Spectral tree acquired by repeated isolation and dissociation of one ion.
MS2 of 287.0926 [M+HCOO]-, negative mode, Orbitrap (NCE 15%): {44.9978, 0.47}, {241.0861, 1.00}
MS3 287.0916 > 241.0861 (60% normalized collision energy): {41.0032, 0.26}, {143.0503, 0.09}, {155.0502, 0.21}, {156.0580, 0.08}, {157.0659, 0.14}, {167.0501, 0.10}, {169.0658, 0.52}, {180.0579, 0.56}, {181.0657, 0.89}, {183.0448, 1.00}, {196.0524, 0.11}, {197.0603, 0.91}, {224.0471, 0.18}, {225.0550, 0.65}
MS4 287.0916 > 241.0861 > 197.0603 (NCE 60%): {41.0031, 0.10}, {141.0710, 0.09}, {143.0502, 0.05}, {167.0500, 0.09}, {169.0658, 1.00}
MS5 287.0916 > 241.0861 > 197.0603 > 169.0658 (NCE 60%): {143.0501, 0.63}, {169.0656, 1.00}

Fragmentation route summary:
C16H15O5- -(CH2O2)-> C15H13O3- -(C2H4O)-> C13H9O2- -(CO)-> C12H9O-
1. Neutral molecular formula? C15H14O3
2. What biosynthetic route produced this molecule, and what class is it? Shikimates and Phenylpropanoids; Stilbenoids
3. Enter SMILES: COc1cc(O)cc(C=Cc2cccc(O)c2)c1
4. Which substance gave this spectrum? Thunalbene
5. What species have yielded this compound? Pholidota chinensis
